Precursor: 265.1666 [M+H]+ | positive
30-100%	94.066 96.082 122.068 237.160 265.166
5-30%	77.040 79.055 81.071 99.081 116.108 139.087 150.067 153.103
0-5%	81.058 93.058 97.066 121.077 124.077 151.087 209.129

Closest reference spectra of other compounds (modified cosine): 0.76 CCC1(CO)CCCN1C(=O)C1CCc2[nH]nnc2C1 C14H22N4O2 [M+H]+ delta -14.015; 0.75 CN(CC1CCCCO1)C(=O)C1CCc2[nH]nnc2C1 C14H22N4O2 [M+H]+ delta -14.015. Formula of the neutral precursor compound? C13H20N4O2. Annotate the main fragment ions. 116.108 C6H14NO+, 99.081 C6H11O+, 96.082 C6H10N+, 94.066 C6H8N+, 79.055 C6H7+. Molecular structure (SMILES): CC1(CNC(=O)C2CCc3[nH]nnc3C2)CCOC1. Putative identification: N-[(3-methyloxolan-3-yl)methyl]-4,5,6,7-tetrahydro-1H-1,2,3-benzotriazole-5-carboxamide. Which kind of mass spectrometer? Bruker timsTOF Pro 2. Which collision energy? 20/40/60 eV combined. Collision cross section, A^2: 161.3.
